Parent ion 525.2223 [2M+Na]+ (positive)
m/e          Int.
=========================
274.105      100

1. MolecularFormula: C13H17NO4
2. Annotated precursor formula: C26H34N2NaO8+
3. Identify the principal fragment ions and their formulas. 274.105 C13H17NNaO4+
4. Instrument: Bruker timsTOF Pro 2
5. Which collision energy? 20 eV
6. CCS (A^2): 227.9
